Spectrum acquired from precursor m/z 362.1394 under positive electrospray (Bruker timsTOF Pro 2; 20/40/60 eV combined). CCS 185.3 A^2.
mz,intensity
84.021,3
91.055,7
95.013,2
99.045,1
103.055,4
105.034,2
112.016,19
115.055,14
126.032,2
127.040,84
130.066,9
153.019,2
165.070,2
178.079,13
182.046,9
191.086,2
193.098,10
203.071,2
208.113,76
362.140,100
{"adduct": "[M+H]+", "formula": "C22H19NO4", "smiles": "COc1coc(C(=O)N2CCc3ccccc3C2c2ccccc2)cc1=O"}
